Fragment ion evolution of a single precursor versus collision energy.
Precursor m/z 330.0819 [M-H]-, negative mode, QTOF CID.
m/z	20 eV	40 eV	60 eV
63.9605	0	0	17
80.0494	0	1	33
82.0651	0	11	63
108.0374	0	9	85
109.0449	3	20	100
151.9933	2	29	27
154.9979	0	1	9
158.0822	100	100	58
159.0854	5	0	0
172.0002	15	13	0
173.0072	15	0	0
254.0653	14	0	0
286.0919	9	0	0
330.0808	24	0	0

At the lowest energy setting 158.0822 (C7H12NO3-) is the base peak; at the highest, 109.0449 (C7H6F-) is.
Question: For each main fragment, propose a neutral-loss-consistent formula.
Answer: 254.0653 C12H13FNO2S-; 173.0072 C7H6FO2S-; 172.0002 C7H5FO2S-; 158.0822 C7H12NO3-; 151.9933 C7H4O2S-; 109.0449 C7H6F-; 108.0374 C7H5F-; 82.0651 C5H8N-
Question: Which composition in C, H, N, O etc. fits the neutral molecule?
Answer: C14H18FNO5S
Question: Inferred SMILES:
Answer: COCC1(C(=O)O)CCCN1S(=O)(=O)Cc1ccccc1F
